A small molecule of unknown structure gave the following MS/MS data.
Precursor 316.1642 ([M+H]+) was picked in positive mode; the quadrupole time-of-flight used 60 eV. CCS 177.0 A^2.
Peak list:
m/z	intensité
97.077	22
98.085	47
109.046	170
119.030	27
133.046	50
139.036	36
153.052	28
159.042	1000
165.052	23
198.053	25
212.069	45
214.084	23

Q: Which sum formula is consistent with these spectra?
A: C15H20F3N3O
Q: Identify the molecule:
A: 3-(4-{[3-(trifluoromethyl)phenyl]methyl}piperazin-1-yl)propanamide
Q: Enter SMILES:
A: NC(=O)CCN1CCN(Cc2cccc(C(F)(F)F)c2)CC1
